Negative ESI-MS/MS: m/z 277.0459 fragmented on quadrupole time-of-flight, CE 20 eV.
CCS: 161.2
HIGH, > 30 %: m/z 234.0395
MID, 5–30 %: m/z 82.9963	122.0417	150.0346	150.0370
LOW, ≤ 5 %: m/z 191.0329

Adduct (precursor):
[M-H]-
NEUTRAL_LOSSES:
CHNO (isocyanic acid) to 234.0395
So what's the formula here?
C13H11FN2O2S
Inferred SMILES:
NC(=O)C(NC(=O)c1ccsc1)c1ccc(F)cc1
